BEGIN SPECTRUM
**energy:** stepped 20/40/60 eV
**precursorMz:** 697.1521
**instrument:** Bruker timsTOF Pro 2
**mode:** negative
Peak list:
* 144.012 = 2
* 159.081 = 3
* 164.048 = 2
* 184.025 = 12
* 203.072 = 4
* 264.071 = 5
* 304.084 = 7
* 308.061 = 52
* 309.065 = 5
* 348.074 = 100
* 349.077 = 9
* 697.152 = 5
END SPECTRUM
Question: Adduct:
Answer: [2M-H]-
Question: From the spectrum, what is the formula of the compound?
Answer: C14H17F2NO5S
Question: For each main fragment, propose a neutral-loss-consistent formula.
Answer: 184.025 C5H8F2NO2S-
Question: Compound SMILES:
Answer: COCc1cc(C(=O)O)cc(S(=O)(=O)NC2(C)CC(F)(F)C2)c1
